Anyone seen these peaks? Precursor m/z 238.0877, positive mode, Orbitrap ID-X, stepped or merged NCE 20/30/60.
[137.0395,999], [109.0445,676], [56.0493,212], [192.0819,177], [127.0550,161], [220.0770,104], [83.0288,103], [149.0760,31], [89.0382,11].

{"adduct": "[M+H]+", "candidate_formulas": "C12H12FNO3 (+1.3 ppm), C9H17Cl2N3 (+2.0 ppm), C10H14F3NS (+2.2 ppm), C9H13F2NO4 (-3.5 ppm), C7H16ClN5S (-4.5 ppm); 7 CHNOPSFCl formulas within 5 ppm", "formula": "C12H12FNO3", "fragments": "220.0770 C12H11FNO2+, 192.0819 C11H11FNO+, 137.0395 C8H6FO+, 109.0445 C7H6F+, 56.0493 C3H6N+", "diagnostic_ions": "109.0445 = fluorobenzyl", "smiles": "Cc1cc(F)cc(C(=O)NC2(C(=O)O)CC2)c1"}
